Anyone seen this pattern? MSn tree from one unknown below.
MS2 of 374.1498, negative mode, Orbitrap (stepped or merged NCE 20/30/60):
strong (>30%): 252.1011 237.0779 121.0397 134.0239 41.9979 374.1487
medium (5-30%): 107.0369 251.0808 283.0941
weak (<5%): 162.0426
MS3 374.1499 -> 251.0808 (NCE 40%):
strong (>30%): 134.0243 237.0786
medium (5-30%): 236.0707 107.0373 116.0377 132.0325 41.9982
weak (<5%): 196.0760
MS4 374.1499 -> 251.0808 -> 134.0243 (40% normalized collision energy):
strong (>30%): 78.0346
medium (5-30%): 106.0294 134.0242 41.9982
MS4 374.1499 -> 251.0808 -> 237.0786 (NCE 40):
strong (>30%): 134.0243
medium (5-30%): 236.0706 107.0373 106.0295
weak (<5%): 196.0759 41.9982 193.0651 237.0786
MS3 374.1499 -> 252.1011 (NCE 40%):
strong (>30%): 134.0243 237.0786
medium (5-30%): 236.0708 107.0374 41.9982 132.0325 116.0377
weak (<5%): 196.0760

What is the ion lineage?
C22H20N3O3- -(C7H9NO)-> C15H11N2O2- -(C8H7N)-> C7H4NO2-
C22H20N3O3- -(C7H9NO)-> C15H11N2O2- -(N)-> C15H11NO2-
C22H20N3O3- -(C6H6N2O)-> C16H14NO2-
Which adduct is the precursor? [M-H]-
Formula: C22H21N3O3
Predicted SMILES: COc1ccc(NC(=O)C(Cc2ccccc2)NC(=O)c2cccnc2)cc1
